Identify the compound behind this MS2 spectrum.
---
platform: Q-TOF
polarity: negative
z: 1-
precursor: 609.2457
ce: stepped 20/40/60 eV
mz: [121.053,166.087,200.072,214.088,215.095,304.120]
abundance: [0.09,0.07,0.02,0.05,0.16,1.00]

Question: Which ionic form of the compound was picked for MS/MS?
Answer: [2M-H]-
Question: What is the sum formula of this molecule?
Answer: C16H19NO5
Question: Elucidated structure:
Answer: Cc1cc(NC(=O)C23CC(C(=O)O)(C2)C3)ccc1OCCO
